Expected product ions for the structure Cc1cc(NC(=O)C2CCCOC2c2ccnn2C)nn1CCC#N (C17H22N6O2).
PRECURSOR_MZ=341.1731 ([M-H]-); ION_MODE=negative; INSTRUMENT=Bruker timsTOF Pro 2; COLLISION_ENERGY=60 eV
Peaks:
strong (>30%): 96.058 [C4H6N3-] 122.035 [C5H4N3O-]
medium (5-30%): 147.046 148.054 174.069 [C9H8N3O-]
weak (<5%): 135.044
